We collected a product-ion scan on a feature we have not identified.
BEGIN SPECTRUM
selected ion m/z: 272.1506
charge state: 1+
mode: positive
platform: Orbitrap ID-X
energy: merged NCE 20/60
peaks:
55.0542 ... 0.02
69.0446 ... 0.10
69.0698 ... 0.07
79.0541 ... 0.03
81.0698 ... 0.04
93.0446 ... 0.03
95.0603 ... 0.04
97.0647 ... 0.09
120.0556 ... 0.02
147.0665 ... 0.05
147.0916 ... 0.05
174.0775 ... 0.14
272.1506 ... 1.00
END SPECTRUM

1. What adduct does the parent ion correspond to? [M+H]+
2. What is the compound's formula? C14H17N5O
3. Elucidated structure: c1cn(-c2cc(N3CCC4(CCOC4)C3)ncn2)cn1
